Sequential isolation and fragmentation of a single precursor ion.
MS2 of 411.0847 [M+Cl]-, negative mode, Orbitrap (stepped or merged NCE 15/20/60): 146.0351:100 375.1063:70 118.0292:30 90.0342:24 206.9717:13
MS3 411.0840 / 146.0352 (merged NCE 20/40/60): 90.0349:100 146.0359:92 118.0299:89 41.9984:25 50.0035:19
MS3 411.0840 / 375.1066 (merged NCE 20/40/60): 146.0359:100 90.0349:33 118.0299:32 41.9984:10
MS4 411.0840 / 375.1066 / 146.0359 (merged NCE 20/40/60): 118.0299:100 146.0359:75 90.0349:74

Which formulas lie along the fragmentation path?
C18H15ClF3N4O2-, minus C11H11ClF3NO gives C7H4N3O-
C18H15ClF3N4O2-, minus ClH gives C18H14F3N4O2-, minus C11H10F3NO gives C7H4N3O-
Question: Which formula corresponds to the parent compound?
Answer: C18H15F3N4O2
Question: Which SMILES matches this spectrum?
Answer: O=C(CCCn1nnc2ccccc2c1=O)Nc1ccc(C(F)(F)F)cc1
